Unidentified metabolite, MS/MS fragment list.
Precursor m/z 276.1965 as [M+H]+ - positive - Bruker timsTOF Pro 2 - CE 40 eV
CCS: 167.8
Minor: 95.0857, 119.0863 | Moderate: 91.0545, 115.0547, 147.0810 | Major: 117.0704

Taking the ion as [M+H]+, the neutral mass is 276.1965 - 1.0073 = 275.1892 Da.
Note: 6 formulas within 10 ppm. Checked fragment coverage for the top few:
C10H25N7S 0.0 ppm, 3%
C14H26FNO3 -1.6 ppm, 3%
C17H25NO2 +2.5 ppm, 100%
C12H26ClN5 +5.6 ppm, 3%
C10H22FN7O +8.1 ppm, 3%
In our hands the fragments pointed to C17H25NO2: +2.5 ppm, RDBE 6.
Identify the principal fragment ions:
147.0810 C10H11O+, loss of C7H15NO
117.0704 C9H9+, loss of C8H17NO2
115.0547 C9H7+, loss of C8H19NO2
95.0857 C7H11+, loss of C10H15NO2
91.0545 C7H7+, loss of C10H19NO2; benzyl/tropylium
Which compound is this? 2-(2-{[(3,4-dihydro-1H-2-benzopyran-5-yl)methyl]amino}cyclopentyl)ethan-1-ol, C17H25NO2, SMILES OCCC1CCCC1NCc1cccc2c1CCOC2.
